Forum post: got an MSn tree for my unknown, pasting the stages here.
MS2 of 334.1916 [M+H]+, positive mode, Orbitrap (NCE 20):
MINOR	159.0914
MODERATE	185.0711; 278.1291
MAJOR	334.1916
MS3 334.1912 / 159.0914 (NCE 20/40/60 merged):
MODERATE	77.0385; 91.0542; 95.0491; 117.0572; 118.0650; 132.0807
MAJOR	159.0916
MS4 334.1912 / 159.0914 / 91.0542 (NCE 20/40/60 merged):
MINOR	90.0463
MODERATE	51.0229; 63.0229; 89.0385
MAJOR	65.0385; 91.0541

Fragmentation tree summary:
C21H24N3O+, minus C11H13NO gives C10H11N2+
{"formula": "C21H23N3O", "smiles": "Cc1c(C(=O)Nc2ccc(C(C)(C)C)cc2)cnn1-c1ccccc1", "name": "N-(4-tert-butylphenyl)-5-methyl-1-phenylpyrazole-4-carboxamide"}
